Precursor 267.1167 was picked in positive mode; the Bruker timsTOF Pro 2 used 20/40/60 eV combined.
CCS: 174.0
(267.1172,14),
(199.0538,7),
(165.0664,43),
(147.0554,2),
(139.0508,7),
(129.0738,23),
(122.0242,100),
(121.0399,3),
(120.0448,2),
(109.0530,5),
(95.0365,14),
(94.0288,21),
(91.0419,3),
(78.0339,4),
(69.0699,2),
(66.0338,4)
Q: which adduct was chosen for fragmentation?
[M+H]+
Anyone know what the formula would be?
C13H18N2O2S
The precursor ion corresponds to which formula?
C13H19N2O2S+
Functional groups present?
amide, thioether, pyridine
Chemical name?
N-[2-(cyclopentylsulfanyl)ethyl]-6-hydroxypyridine-3-carboxamide
Putative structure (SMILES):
O=C(NCCSC1CCCC1)c1ccc(O)nc1
